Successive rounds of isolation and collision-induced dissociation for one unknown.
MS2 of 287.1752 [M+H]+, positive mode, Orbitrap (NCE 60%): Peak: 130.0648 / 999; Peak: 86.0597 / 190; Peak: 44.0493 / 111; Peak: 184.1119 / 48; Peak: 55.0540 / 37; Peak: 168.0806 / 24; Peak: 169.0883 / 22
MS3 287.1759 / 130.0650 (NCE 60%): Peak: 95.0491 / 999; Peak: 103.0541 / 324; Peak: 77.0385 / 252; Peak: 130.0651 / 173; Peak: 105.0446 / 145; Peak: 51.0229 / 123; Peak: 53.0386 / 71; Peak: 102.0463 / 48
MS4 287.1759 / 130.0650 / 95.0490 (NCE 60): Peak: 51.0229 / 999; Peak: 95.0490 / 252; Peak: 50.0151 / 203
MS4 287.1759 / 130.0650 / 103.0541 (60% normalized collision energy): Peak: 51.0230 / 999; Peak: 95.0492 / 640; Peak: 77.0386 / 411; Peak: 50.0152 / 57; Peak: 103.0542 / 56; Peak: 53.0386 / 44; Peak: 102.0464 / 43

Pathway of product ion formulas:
C17H23N2O2+, minus C8H15NO2 gives C9H8N+, minus CHN gives C8H7+
{"formula": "C17H22N2O2", "smiles": "C=C(C)COCCNC(=O)CCc1c[nH]c2ccccc12"}
